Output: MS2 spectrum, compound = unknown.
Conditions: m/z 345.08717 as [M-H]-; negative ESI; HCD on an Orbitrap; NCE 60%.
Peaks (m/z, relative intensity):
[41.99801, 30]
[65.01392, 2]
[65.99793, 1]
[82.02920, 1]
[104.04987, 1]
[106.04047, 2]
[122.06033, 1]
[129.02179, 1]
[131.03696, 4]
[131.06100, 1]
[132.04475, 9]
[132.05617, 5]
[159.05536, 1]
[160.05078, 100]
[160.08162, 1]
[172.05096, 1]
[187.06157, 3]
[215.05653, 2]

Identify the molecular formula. C15H15ClN6O2
Identify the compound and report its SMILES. CCn1cc(Cl)c(C(=O)N2CCc3nc4cc[nH]n4c(=O)c3C2)n1
